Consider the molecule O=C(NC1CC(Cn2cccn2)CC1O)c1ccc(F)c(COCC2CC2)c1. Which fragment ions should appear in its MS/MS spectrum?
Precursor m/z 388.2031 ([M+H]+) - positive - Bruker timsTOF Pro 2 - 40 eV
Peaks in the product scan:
below 5% at m/z 147.092.
5-30% at m/z 203.062, 153.035 [C8H6FO2+], 152.051 [C8H7FNO+], 109.045 [C7H6F+], 79.055, 77.040, 69.046 [C3H5N2+].
above 30% of base peak at m/z 207.082 [C12H12FO2+], 137.040 [C8H6FO+].
